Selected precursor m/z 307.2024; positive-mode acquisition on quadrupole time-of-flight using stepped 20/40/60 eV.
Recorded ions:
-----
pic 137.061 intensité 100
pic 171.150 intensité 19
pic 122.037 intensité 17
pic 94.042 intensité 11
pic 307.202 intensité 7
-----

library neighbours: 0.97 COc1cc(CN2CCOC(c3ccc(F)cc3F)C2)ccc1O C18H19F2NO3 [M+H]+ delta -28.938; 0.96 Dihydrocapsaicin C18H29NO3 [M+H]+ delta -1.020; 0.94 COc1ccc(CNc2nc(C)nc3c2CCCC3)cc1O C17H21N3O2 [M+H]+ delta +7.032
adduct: [M+H]+
formula: C17H26N2O3
name: 2-methoxy-4-{[4-(oxan-4-yl)piperazin-1-yl]methyl}phenol
smiles: COc1cc(CN2CCN(C3CCOCC3)CC2)ccc1O
